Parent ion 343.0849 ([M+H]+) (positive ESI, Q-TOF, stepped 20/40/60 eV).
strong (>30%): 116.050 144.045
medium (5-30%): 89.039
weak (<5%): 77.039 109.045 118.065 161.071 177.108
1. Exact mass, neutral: 342.0771
2. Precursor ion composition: C18H16ClN2O3+
3. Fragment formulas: 144.045 C9H6NO+; 116.050 C8H6N+; 89.039 C7H5+
4. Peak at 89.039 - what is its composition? C7H5+
5. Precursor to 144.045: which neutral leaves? C9H10ClNO2
6. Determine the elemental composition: C18H15ClN2O3
7. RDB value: 12
8. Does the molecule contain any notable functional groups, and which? carboxylic acid, amide, benzene ring, indole, aryl chloride
9. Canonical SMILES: O=C(O)CC(NC(=O)c1cccc2[nH]ccc12)c1cccc(Cl)c1
